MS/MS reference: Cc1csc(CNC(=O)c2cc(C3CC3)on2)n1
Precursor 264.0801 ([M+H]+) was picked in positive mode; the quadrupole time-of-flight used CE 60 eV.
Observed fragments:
<5%: [136.0401]
5-30%: [68.0501 85.0111]
>30%: [70.9958 72.0034 112.0218]
CCS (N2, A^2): 161.6
